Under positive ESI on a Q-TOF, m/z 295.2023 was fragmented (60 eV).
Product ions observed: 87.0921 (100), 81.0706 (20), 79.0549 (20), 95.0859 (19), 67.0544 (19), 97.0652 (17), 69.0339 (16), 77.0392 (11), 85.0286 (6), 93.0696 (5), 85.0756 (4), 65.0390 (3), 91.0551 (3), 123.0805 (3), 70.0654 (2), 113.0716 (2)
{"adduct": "[M+H]+", "formula": "C16H26N2O3", "smiles": "O=C(CCC1CCCCO1)N1CCN(C(=O)C2CC2)CC1"}
